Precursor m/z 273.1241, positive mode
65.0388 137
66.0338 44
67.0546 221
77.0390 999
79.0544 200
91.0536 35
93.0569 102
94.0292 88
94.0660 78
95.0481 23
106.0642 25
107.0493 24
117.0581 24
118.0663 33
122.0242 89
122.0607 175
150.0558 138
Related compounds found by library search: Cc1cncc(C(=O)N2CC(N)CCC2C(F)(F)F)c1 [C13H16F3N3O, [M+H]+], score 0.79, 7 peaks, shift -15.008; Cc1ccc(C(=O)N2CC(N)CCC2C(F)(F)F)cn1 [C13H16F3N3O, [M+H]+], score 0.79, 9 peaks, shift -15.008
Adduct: [M+H-H2O]+
exact_mass_neutral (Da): 290.1267
Elemental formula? C15H18N2O4
Write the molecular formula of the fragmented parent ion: C15H17N2O3+
Seeing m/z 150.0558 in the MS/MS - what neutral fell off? C7H9NO
Deduced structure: C1CCC1c1nc(C(=O)NC2CC2C2CC2C(=O)O)co1
Which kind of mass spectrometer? Bruker timsTOF Pro 2
Which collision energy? 60 eV
CCS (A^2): 162.0
